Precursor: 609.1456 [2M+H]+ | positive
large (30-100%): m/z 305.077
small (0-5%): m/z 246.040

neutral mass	304.0693
formula	C12H14F2N2O3S
fragments	305.077 C12H15F2N2O3S+
rdbe	6
instrument	Bruker timsTOF Pro 2
collision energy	20 eV
ccs	226.1
